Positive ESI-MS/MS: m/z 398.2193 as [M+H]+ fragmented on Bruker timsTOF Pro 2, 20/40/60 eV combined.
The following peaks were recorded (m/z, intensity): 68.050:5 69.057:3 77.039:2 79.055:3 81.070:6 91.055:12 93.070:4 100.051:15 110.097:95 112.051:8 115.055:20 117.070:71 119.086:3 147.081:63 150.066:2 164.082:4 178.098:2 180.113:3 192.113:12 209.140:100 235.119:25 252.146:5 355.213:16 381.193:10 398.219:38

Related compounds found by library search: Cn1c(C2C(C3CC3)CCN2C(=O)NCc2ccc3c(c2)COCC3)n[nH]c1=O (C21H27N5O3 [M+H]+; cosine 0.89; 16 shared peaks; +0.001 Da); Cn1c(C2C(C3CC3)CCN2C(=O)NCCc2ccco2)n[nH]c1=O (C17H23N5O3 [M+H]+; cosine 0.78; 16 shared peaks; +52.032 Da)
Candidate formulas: C18H28FN5O4 (-1.3 ppm), C21H27N5O3 (+1.6 ppm), C13H31N7O5S (+3.2 ppm), C18H28F5N3O (-8.1 ppm), C18H29ClFN7 (-9.3 ppm); 55 CHNOPSFCl formulas within 10 ppm
Which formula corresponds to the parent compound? C21H27N5O3
Determine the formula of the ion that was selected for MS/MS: C21H28N5O3+
Which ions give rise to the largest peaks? 209.140 C10H17N4O+, 117.070 C9H9+, 110.097 C7H12N+
double_bond_equivalents: 11
Functional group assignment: urea, benzene ring, pyrrolidine
What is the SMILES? n1(C)c(C2C(C3CC3)CCN2C(=O)NCc2cccc3c2CCOC3)n[nH]c1=O
